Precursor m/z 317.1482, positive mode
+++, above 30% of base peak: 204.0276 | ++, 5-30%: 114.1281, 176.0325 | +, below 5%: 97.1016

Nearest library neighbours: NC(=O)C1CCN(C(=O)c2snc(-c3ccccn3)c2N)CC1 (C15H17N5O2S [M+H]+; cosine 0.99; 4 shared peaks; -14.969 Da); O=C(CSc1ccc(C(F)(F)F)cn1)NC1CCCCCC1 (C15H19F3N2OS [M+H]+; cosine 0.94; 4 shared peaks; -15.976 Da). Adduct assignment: [M+H]+. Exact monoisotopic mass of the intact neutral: 316.1399. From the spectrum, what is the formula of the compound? C15H19F3N2O2. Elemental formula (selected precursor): C15H20F3N2O2+. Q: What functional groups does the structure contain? amide, pyridine, trifluoromethyl. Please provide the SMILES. CC1CCCCC1NC(=O)Cn1cccc(C(F)(F)F)c1=O. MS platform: Bruker timsTOF Pro 2. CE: 20 eV. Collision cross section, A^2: 172.8.
